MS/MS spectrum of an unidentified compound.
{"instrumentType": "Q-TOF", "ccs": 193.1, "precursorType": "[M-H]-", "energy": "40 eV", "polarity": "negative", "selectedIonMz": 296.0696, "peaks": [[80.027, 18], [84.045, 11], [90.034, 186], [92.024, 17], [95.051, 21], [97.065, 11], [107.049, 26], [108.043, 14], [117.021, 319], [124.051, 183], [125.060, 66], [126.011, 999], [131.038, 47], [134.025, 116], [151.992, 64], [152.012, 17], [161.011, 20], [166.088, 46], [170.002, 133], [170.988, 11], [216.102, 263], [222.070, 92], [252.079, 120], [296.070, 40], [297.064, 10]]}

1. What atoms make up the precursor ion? C14H15ClNO4-
2. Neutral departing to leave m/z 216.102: CHClO2
3. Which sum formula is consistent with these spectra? C14H16ClNO4
4. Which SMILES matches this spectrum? O=C(CCC1CCCO1)Nc1ccc(C(=O)O)c(Cl)c1
